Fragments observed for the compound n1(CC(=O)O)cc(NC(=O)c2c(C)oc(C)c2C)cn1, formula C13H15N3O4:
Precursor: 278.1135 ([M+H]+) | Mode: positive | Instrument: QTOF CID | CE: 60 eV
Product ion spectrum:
- strong: 67.0552, 79.0553, 95.0499, 109.0657, 137.0606
- medium: 65.0397, 77.0393, 81.0711, 118.0545, 132.0702, 135.0556, 161.0714
CCS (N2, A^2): 165.1
